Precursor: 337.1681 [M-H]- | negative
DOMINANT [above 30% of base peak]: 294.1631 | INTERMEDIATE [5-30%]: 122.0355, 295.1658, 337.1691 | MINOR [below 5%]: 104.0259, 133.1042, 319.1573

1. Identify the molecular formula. C19H22N4O2
2. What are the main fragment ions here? 294.1631 C18H20N3O-, 122.0355 C5H4N3O-
3. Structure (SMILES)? C1Cc2ccc(C(C)C)cc2C(NC(=O)c2nccnc2C(N)=O)C1
4. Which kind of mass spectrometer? Bruker timsTOF Pro 2
5. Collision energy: 20 eV
6. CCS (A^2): 186.0
